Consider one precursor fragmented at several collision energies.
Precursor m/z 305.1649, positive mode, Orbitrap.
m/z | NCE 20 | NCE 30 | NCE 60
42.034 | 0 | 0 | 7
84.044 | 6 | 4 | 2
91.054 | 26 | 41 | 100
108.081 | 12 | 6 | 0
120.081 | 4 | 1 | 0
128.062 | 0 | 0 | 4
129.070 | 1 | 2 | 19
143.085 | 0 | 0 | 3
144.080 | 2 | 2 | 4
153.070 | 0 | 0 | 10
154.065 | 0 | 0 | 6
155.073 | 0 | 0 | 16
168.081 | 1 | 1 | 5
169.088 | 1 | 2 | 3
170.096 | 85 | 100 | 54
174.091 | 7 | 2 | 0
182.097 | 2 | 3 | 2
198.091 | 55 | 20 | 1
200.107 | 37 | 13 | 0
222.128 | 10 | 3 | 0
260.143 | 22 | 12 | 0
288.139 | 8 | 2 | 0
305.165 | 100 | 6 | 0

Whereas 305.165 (C20H21N2O+) is the most intense fragment under gentle conditions, 91.054 (C7H7+) prevails under harsh ones.
adduct: [M+H]+
fragments: 260.143 C19H18N+, 200.107 C13H14NO+, 198.091 C13H12NO+, 170.096 C12H12N+, 155.073 C11H9N+, 153.070 C12H9+, 129.070 C10H9+, 108.081 C7H10N+
formula: C20H20N2O
smiles: Cc1[nH]c2ccccc2c1C1CCC(=O)N1Cc1ccccc1
